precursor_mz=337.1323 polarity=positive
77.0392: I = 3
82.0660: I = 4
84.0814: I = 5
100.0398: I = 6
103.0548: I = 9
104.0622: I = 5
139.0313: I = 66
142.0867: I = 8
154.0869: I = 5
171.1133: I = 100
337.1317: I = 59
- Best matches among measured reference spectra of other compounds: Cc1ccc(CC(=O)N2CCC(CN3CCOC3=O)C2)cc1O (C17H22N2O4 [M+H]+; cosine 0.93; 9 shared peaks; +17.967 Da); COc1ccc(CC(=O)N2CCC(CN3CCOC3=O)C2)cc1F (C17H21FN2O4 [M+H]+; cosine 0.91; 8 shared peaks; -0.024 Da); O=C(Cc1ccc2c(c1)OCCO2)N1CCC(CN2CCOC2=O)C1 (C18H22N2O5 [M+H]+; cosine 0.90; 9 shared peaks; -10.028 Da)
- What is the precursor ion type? [M+H]+
- exact_mass_neutral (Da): 336.1241
- Formula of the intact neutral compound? C17H21ClN2O3
- Ion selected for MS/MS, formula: C17H22ClN2O3+
- Inferred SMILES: Cc1ccc(CC(=O)N2CCC(CN3CCOC3=O)C2)c(Cl)c1
- Instrument: Bruker timsTOF Pro 2
- Which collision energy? 20/40/60 eV combined
- Collision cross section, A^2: 176.1
